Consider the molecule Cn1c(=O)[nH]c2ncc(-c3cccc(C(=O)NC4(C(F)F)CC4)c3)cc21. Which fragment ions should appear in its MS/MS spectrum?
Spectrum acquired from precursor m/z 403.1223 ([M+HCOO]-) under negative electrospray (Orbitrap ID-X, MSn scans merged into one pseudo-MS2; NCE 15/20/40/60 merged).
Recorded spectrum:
ABUNDANT (above 30% of base peak): 223.0748 [C13H9N3O-],249.0778 [C14H9N4O-],357.1167 [C18H15F2N4O2-]
LESS ABUNDANT (5-30%): 289.1090 [C17H13N4O-],317.1040 [C18H13N4O2-],337.1104 [C18H14FN4O2-]
LOW ABUNDANCE (below 5%): 208.0515 [C12H6N3O-],222.0673 [C13H8N3O-],226.0619,234.0546,255.0641,274.0857
